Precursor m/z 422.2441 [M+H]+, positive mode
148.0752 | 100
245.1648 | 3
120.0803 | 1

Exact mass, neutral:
421.2365
Proposed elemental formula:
C25H31N3O3
Major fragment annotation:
148.0752 C9H10NO+
What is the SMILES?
N(C)(C)c1ccc(C(=O)N2CCCC(COc3ccc(C(=O)NC4CC4)cc3)C2)cc1
What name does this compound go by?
N-CYCLOPROPYL-4-({1-[4-(DIMETHYLAMINO)BENZOYL]PIPERIDIN-3-YL}METHOXY)BENZAMIDE
Instrument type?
Orbitrap ID-X
Energy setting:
NCE 60
